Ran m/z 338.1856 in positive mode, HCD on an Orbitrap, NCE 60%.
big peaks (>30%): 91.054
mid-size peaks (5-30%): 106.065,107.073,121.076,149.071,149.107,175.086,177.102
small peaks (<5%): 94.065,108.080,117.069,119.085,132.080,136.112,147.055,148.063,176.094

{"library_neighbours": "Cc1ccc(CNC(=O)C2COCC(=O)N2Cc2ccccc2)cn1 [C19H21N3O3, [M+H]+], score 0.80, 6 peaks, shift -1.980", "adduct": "[M+H]+", "neutral_mass": "337.1790", "formula": "C20H23N3O2", "precursor_ion": "C20H24N3O2+", "rdbe": "11", "smiles": "CCN1C(=O)Cc2cc(NC(=O)NCCCc3ccccc3)ccc21"}
